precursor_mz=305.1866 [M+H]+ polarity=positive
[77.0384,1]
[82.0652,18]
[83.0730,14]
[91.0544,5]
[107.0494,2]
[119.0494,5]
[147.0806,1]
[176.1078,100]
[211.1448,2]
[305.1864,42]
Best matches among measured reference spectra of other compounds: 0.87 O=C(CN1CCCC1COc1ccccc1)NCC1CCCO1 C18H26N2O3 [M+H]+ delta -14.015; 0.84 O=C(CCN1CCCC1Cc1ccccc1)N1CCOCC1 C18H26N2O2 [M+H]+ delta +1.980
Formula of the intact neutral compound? C17H24N2O3
Major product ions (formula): 176.1078 C11H14NO+, 119.0494 C8H7O+, 91.0544 C7H7+, 83.0730 C5H9N+, 82.0652 C5H8N+
Assigned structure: O=C(CN1CCC(Oc2ccccc2)C1)NCC1CCCO1
Which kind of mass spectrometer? Bruker timsTOF Pro 2
Energy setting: 20/40/60 eV combined
Collision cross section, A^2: 179.7
